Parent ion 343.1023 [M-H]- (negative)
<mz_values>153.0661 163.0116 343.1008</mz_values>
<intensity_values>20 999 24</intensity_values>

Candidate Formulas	C14H15F3N4O3 (-0.1 ppm), C19H18ClFN2O (+1.2 ppm), C10H14F2N10S (+1.2 ppm), C11H22ClFN4O3S (+3.1 ppm); 44 CHNOPSFCl formulas within 5 ppm
Formula	C14H15F3N4O3
Smiles	c1(C)onc(C)c1CC(=O)NCCn1nc(C(F)(F)F)ccc1=O
Instrument	Orbitrap ID-X
Collision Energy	15% (normalized)
